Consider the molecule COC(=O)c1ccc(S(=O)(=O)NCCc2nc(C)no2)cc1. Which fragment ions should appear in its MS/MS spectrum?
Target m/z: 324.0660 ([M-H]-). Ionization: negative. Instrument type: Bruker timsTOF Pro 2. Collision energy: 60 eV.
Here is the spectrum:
mz,intensity,formula
77.9642,2,NO2S-
91.0428,100,
92.0525,3,
97.0410,33,C4H5N2O-
118.0298,3,
135.0322,62,
Ion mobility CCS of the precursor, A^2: 178.9
